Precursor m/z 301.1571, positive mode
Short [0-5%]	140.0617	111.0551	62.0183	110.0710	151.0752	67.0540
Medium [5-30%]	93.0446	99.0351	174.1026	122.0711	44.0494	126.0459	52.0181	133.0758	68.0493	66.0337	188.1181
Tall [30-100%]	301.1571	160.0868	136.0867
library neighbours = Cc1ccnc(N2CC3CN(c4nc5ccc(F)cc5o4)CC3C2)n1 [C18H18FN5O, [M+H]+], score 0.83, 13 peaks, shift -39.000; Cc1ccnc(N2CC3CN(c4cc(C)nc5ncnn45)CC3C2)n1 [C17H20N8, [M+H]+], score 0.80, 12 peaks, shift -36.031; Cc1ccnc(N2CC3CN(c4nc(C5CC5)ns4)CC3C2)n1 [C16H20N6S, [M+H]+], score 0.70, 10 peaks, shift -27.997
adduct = [M+H]+
neutral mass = 300.1499
formula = C15H17FN6
fragments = 160.0868 C9H10N3+, 136.0867 C7H10N3+, 93.0446 C5H5N2+
smiles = Cc1ccnc(N2CC3CN(c4ncncc4F)CC3C2)n1
name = 2-[5-(5-fluoropyrimidin-4-yl)-octahydropyrrolo[3,4-c]pyrrol-2-yl]-4-methylpyrimidine
instrument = Orbitrap ID-X, MSn scans merged into one pseudo-MS2
collision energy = merged NCE 15/20/40/45/60
